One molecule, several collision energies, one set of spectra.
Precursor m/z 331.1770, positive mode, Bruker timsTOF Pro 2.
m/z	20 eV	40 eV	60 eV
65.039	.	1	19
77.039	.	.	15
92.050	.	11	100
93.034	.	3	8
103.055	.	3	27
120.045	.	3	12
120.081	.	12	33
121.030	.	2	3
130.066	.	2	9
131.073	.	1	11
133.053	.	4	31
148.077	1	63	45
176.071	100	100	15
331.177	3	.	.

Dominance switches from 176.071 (C10H10NO2+) to 92.050 (C6H6N+) across the collision energy range.
ADDUCT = [M+H]+
FRAGMENTS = 176.071 C10H10NO2+, 148.077 C9H10NO+, 131.073 C9H9N+, 120.081 C8H10N+, 120.045 C7H6NO+, 92.050 C6H6N+, 77.039 C6H5+
FORMULA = C17H22N4O3
SMILES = CCC(=O)Nc1cccc(C(=O)NC(c2nc(C)no2)C(C)C)c1
